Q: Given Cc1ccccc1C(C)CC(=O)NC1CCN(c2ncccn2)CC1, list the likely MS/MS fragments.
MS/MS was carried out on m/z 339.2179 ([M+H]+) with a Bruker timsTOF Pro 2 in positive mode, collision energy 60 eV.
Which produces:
over 30%: m/z 91.0554 [C7H7+]; 108.0565 [C5H6N3+]; 119.0866 [C9H11+]; 134.0720 [C7H8N3+]
5 to 30%: m/z 79.0302 [C4H3N2+]; 96.0568 [C4H6N3+]; 103.0554 [C8H7+]; 104.0625 [C8H8+]; 105.0708 [C8H9+]; 117.0708 [C9H9+]; 162.1030 [C9H12N3+]
